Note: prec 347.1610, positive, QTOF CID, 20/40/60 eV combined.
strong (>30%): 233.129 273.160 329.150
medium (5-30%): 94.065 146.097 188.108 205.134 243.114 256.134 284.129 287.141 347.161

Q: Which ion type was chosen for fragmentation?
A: [M+H]+
Q: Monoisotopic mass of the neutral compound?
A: 346.1529
Q: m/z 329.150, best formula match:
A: C18H21N2O4+
Q: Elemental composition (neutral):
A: C18H22N2O5
Q: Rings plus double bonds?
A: 9
Q: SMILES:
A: CCC1(c2ccc(NC(=O)C(C)(C)C(=O)O)cc2)CCC(=O)NC1=O
Q: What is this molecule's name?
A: 2-{[4-(3-ethyl-2,6-dioxopiperidin-3-yl)phenyl]carbamoyl}-2,2-dimethylacetic acid
